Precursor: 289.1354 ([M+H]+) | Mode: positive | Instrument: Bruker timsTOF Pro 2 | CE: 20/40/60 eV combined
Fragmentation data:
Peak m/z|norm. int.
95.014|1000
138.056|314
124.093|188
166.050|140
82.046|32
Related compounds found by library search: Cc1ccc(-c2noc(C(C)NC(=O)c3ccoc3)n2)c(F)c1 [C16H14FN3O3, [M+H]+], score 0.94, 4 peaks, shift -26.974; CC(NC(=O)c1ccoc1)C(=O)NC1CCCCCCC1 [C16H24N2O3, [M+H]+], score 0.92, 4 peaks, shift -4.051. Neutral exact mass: 288.1285. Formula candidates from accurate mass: C18H21ClO (+0.1 ppm), C13H18F2N2O3 (-1.5 ppm), C11H18ClFN6 (+5.5 ppm), C9H14F2N8O (+7.8 ppm); 25 CHNOPSFCl formulas within 10 ppm. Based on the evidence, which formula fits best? C13H18F2N2O3. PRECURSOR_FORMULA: C13H19F2N2O3+. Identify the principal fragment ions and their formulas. 166.050 C8H8NO3+; 124.093 C5H12F2N+; 82.046 C2H6F2N+. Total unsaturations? 5. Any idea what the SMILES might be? CCCN(CC(F)F)C(=O)C(C)NC(=O)c1ccoc1.
